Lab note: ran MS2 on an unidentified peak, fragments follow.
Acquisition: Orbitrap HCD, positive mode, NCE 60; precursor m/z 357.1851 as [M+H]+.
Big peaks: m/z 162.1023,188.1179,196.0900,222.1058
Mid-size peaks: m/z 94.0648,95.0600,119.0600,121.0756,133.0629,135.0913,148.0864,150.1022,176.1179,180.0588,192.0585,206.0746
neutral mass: 356.1783
precursor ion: C18H25N6S+
fragments: 222.1058 C11H16N3S+; 196.0900 C9H14N3S+; 162.1023 C9H12N3+
formula: C18H24N6S
rdbe: 10
groups: thioether; piperazine; pyrimidine
smiles: CSc1nc(C)c(C)c(N2CCN(c3ccnc(C4CC4)n3)CC2)n1
name: 4-[4-(2-cyclopropylpyrimidin-4-yl)piperazin-1-yl]-5,6-dimethyl-2-(methylsulfanyl)pyrimidine
